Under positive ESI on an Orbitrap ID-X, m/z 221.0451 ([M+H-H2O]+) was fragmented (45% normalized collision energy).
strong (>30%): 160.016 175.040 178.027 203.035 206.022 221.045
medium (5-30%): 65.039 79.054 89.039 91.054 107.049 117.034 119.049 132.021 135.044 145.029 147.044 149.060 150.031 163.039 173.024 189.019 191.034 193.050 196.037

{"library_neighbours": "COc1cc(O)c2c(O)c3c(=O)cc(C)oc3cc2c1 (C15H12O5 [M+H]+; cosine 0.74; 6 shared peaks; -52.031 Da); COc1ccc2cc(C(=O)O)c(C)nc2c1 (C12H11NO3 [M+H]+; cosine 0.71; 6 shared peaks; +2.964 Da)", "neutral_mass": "238.0477", "candidate_formulas": "C7H7ClN8 (+0.7 ppm), C8H11FO7 (-2.1 ppm), C11H10O6 (+2.7 ppm), C12H6N4O2 (-2.9 ppm), C9H12F2O3S (+3.6 ppm); 9 CHNOPSFCl formulas within 5 ppm", "formula": "C11H10O6", "fragments": "206.022 C10H6O5+, 203.035 C11H7O4+, 178.027 C9H6O4+, 175.040 C10H7O3+, 160.016 C9H4O3+", "diagnostic_ions": "91.054 = benzyl/tropylium", "class": "Benzenoids > Benzene and substituted derivatives > Benzoic acids and derivatives", "smiles": "COc1cc2c(c(O)c1C(=O)O)C(=O)OCC2", "name": "8-Hydroxy-6-methoxy-1-oxo-3,4-dihydroisochromene-7-carboxylic acid"}
